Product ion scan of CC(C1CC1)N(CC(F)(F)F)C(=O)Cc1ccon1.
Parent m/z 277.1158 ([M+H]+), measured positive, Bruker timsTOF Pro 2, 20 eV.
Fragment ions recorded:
(209.0539, 100%)|(110.0244, 60%)|(82.0298, 11%)|(277.1160, 5%)|(100.0377, 3%)|(191.0442, 3%)|(69.0709, 2%)
Collision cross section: 157.8
